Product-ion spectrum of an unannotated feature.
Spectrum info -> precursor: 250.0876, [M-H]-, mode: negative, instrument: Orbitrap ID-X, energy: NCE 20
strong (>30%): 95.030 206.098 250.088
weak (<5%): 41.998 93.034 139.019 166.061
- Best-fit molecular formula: C13H14FNO3
- What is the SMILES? O=C(O)C1CCCN(C(=O)c2ccccc2F)C1
